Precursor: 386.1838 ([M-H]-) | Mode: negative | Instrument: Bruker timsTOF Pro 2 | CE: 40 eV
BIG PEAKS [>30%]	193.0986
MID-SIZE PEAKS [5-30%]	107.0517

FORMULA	C19H25N5O4
SMILES	COc1cccc(C(=O)NCCNC(=O)Nc2cnn(CC3CCCO3)c2)c1
